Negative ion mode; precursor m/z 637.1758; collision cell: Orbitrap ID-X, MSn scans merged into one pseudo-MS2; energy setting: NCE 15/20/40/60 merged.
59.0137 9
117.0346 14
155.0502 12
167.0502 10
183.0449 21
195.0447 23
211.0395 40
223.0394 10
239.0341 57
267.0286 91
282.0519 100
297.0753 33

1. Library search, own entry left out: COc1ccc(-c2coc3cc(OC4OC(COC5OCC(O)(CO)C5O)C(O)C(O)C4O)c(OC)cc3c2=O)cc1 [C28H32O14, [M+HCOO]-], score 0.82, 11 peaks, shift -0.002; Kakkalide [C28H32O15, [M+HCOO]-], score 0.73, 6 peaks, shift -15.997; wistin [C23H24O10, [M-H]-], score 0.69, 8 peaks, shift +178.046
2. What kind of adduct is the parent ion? [M+HCOO]-
3. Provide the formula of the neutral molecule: C28H32O14
4. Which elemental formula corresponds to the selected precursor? C29H33O16-
5. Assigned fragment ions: 297.0753 C17H13O5-; 282.0519 C16H10O5-; 59.0137 C2H3O2-
6. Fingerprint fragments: 59.0137 = acetate or sugar cross-ring ion
7. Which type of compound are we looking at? Isoflavonoids / Isoflavonoid O-glycosides
8. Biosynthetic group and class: Shikimates and Phenylpropanoids > Isoflavonoids
9. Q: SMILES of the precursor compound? COc1ccc(-c2coc3c(OC)c(OC4OC(COC5OCC(O)(CO)C5O)C(O)C(O)C4O)ccc3c2=O)cc1
